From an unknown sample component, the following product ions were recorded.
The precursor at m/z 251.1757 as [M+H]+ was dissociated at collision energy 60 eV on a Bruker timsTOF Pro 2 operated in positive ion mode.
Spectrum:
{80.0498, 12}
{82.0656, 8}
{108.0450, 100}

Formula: C14H22N2O2
Groups: amide
Smiles: CCC(NC(=O)c1cc[nH]c1C)C1CCOCC1
